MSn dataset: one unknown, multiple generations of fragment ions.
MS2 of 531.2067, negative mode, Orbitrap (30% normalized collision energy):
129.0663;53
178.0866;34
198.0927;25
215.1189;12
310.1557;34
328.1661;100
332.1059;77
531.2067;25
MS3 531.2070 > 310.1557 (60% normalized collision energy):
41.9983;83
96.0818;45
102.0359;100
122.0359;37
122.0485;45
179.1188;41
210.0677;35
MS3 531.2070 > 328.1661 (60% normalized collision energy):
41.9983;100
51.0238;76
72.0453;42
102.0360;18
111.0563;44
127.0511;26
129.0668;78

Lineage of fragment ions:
C26H32FN4O5S- -(C8H12FNO3S)-> C18H20N3O2-
C26H32FN4O5S- -(C8H10FNO2S)-> C18H22N3O3-
So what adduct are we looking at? [M-H]-. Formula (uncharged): C26H33FN4O5S. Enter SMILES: Cc1ncsc1-c1ccc(CNC(=O)C2CC(O)CN2C(=O)C(NC(=O)C2(F)CC2)C(C)(C)C)c(O)c1.
